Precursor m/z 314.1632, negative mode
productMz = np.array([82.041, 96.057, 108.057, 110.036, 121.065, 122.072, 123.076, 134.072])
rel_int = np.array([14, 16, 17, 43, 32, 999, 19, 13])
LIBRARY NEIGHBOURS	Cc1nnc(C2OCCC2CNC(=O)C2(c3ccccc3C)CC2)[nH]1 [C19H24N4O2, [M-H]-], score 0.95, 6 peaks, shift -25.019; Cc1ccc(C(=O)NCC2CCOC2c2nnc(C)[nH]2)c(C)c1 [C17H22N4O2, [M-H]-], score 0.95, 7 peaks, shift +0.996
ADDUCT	[M-H]-
FORMULA	C16H21N5O2
SMILES	C1CC1n1cccc1C(=O)NCC1CCC(c2nc(C)n[nH]2)O1
INSTRUMENT	Bruker timsTOF Pro 2
COLLISION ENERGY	40 eV
CCS	186.6
